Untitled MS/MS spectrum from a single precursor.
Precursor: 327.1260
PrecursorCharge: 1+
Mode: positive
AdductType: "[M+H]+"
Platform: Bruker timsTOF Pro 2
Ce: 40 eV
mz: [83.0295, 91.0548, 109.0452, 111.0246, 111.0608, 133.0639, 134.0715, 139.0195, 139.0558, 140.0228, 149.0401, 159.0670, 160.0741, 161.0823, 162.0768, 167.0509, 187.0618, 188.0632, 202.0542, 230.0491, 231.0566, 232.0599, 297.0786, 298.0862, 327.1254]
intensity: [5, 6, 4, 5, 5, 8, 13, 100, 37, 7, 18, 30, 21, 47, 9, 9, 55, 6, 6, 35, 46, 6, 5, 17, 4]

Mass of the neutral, [M+H]+ basis: 327.1260 - 1.0073 = 326.1187 Da
Formula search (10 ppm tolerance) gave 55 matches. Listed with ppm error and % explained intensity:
C10H15FN10S +0.4 ppm, 87%
C18H19N2O2P +0.9 ppm, 85%
C17H15FN4O2 +2.5 ppm, 96%
C12H16ClFN8 +5.1 ppm, 90%
Fragments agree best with C17H15FN4O2, which has 12 rings plus double bonds and a +2.5 ppm error.
Going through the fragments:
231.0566 C12H8FN2O2+, loss of C5H8N2
187.0618 C9H7N4O+, loss of C8H9FO
161.0823 C8H9N4+, loss of C9H7FO2
139.0558 C8H8FO+, loss of C9H8N4O
139.0195 C7H4FO2+, loss of C10H12N4
Possible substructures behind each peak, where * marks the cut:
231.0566 *Oc1c(F)cccc1C(=O)Nc1cnccc1*
187.0618 *C(=O)Nc1cnccc1-n1cccn1
161.0823 *Nc1cnccc1-n1cccn1
139.0558 *c1cccc(F)c1OCC
Answer: C17H15FN4O2, CCOc1c(F)cccc1C(=O)Nc1cnccc1-n1cccn1
